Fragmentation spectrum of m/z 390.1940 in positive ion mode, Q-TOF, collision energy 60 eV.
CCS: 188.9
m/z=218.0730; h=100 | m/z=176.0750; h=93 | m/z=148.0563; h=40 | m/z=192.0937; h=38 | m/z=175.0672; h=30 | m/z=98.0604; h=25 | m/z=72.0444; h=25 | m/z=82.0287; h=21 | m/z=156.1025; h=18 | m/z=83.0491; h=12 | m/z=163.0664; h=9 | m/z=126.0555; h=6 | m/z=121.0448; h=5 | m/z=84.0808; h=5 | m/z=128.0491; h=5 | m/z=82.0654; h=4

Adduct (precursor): [M+H]+. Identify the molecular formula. C19H24FN5O3. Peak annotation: 218.0730 C11H9FN3O+, 192.0937 C10H11FN3+, 176.0750 C10H9FN2+, 175.0672 C10H8FN2+, 98.0604 C5H8NO+. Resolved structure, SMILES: CN(C)C(=O)C1CCC(CNC(=O)NCc2ccc(-n3ccnc3)c(F)c2)O1.
